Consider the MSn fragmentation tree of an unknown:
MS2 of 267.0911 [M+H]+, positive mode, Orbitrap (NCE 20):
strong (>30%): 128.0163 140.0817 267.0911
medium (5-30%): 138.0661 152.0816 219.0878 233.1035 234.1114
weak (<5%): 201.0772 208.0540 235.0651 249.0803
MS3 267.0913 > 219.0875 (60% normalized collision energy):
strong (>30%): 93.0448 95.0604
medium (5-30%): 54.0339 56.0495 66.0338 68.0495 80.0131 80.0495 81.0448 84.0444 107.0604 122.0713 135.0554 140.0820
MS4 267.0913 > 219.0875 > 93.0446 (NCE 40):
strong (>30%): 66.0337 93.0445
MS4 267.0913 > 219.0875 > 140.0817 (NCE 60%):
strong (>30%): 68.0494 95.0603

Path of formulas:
C11H15N4O2S+ -(CH4S)-> C10H11N4O2+ -(C5H6N2O2)-> C5H5N2+
C11H15N4O2S+ -(CH4S)-> C10H11N4O2+ -(C4HNO)-> C6H10N3O+
Formula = C11H14N4O2S
Smiles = COc1cc(CN(C)c2nccc(CO)n2)sn1
